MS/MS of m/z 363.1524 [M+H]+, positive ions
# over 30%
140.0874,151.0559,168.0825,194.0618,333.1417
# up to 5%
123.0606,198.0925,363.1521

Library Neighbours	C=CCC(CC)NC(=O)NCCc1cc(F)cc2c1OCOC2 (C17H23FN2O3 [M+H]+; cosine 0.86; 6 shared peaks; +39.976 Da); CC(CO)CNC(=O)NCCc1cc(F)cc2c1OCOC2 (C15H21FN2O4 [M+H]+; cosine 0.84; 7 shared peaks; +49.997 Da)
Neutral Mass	362.1442
Formula	C19H20F2N2O3
Fragments	333.1417 C18H19F2N2O2+, 168.0825 C9H11FNO+, 151.0559 C9H8FO+, 140.0874 C8H11FN+, 123.0606 C8H8F+
Neutral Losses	CH2O (formaldehyde) to 333.1417
Smiles	O=C(NCCc1ccccc1F)NCCc1cc(F)cc2c1OCOC2
Name	3-[2-(6-fluoro-2,4-dihydro-1,3-benzodioxin-8-yl)ethyl]-1-[2-(2-fluorophenyl)ethyl]urea
Instrument	Bruker timsTOF Pro 2
Collision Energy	20 eV
Ccs	178.0
